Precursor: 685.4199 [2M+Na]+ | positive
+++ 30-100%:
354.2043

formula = C20H29NO3
fragments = 354.2043 C20H29NNaO3+
instrument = Bruker timsTOF Pro 2
collision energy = 40 eV
ccs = 248.5
